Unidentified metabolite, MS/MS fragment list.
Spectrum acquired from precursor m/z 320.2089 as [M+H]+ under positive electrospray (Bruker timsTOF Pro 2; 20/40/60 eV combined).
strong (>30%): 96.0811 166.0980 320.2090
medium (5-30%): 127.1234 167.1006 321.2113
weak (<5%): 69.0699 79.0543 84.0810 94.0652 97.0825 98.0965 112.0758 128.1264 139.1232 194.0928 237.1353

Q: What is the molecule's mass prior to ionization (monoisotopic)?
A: 319.2008
Q: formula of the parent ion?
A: C16H26N5O2+
Q: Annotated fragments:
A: 166.0980 C8H12N3O+; 127.1234 C7H15N2+; 96.0811 C6H10N+
Q: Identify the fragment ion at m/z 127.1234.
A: C7H15N2+
Q: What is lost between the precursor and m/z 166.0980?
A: C8H14N2O
Q: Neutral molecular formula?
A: C16H25N5O2
Q: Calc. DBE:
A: 7
Q: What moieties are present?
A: amide, tertiary amine, piperazine
Q: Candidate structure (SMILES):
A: O=C(Cn1nc2n(c1=O)CCCCC2)N1CCN(C2CC2)CC1
